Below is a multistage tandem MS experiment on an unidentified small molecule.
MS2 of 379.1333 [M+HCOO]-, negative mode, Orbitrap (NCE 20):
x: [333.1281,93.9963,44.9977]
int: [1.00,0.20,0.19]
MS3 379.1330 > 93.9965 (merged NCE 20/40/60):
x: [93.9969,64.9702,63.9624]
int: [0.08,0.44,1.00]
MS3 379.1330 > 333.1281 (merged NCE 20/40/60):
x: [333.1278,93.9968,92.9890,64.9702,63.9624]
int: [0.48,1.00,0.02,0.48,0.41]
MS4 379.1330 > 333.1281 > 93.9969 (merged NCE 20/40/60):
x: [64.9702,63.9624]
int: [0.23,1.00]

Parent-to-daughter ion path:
C18H23N2O5S- -(C17H19NO3)-> CH4NO2S-
C18H23N2O5S- -(CH2O2)-> C17H21N2O3S- -(C16H17NO)-> CH4NO2S-
1. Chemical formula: C17H22N2O3S
2. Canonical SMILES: CNS(=O)(=O)C1CCN(C(=O)c2ccc3c(c2)CCC=C3)CC1
